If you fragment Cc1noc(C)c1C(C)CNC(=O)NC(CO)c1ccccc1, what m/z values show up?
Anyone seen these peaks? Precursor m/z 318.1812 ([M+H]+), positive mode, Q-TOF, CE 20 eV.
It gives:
>30% | 198.124; 181.098; 138.092; 121.066
5-30% | 318.182; 155.119; 120.081; 103.055
<5% | 300.170
